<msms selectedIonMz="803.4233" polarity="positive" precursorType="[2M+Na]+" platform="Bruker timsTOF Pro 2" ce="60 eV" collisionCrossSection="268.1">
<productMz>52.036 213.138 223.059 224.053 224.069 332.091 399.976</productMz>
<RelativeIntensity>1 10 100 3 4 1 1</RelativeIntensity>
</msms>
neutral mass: 390.2168
formula: C22H26N6O
precursor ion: C44H52N12NaO2+
smiles: CCC1CN(C)c2ccccc2CN1C(=O)Nc1ccnn1Cc1ccccn1
